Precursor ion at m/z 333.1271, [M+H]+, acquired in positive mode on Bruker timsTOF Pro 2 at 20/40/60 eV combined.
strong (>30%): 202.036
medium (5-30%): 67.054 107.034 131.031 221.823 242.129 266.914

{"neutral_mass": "332.1195", "formula": "C17H20N2O3S", "fragments": "67.054 C5H7+", "smiles": "COCC1CC(O)CN1C(=O)c1ccc(-c2csc(C)n2)cc1", "name": "(3R,5S)-5-(methoxymethyl)-1-[4-(2-methyl-1,3-thiazol-4-yl)benzoyl]pyrrolidin-3-ol"}
